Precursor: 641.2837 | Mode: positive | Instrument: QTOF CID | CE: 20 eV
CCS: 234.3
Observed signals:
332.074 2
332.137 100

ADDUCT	[2M+Na]+
NEUTRAL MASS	309.1477
FORMULA	C18H19N3O2
